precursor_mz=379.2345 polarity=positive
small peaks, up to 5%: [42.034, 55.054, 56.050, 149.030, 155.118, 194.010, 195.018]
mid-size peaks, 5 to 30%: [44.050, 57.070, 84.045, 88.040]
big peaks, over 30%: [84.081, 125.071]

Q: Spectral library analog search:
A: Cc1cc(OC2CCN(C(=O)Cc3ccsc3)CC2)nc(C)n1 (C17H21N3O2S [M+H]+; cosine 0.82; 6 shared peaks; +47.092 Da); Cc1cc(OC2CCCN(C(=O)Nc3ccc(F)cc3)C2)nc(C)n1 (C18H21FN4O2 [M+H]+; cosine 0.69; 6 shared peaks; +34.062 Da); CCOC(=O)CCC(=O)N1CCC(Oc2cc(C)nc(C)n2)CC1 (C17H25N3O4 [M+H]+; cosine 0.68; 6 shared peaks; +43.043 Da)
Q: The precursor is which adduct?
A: [M+H]+
Q: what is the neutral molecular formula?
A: C19H30N4O4
Q: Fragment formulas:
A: 125.071 C6H9N2O+; 88.040 C3H6NO2+; 84.081 C5H10N+; 84.045 C4H6NO+; 57.070 C4H9+; 56.050 C3H6N+; 55.054 C4H7+; 44.050 C2H6N+
Q: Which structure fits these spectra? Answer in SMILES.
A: Cc1cc(OC2CCN(C(=O)C(C)NC(=O)OC(C)(C)C)CC2)nc(C)n1
Q: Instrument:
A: Orbitrap ID-X
Q: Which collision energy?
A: 60% (normalized)
